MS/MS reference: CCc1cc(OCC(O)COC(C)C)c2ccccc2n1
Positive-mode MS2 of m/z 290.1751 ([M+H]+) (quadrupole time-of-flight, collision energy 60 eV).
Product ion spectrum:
30-100%: m/z 159.0689
5-30%: m/z 174.0924,130.0663,158.0610
0-5%: m/z 120.0453,146.0616
CCS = 173.4
